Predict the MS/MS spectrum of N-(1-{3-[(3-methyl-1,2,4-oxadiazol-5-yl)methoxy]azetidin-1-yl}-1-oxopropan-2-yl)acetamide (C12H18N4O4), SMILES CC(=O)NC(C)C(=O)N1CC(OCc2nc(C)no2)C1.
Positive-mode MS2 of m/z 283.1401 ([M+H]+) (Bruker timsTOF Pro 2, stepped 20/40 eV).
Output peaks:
283.1401 = 100 C12H19N4O4+ / 170.0925 = 27 C7H12N3O2+ / 153.0666 = 27 C7H9N2O2+ / 86.0605 = 22 C4H8NO+ / 114.0572 = 19 C5H8NO2+ / 114.1012 = 15 / 95.0604 = 8 C5H7N2+ / 115.1075 = 8 / 180.0761 = 8 C8H10N3O2+ / 141.0670 = 7 C6H9N2O2+ / 152.0810 = 7 C7H10N3O+ / 198.0904 = 6
